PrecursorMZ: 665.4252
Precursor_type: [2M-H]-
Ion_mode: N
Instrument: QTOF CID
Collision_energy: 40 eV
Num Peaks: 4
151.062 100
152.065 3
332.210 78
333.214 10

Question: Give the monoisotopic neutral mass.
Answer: 333.2165
Question: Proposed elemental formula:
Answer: C17H27N5O2
Question: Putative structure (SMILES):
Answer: C1CC(C2N(C(=O)NCc3n[nH]c(CC)n3)CC23CCC3)CCO1
